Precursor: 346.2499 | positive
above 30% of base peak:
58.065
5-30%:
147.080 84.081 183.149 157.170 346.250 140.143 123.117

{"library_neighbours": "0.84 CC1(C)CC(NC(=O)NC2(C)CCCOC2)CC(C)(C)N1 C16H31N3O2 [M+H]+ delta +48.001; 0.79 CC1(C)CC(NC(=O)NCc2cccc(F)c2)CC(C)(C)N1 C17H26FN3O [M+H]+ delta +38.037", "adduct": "[M+H]+", "candidate_formulas": "C18H36NO3P (-1.9 ppm), C20H31N3O2 (+2.9 ppm), C10H29F2N9O2 (+4.0 ppm); 6 CHNOPSFCl formulas within 5 ppm", "formula": "C20H31N3O2", "smiles": "CC1(C)CC(NC(=O)NC2CCCOc3ccccc32)CC(C)(C)N1", "instrument": "Orbitrap ID-X", "collision_energy": "NCE 30%"}
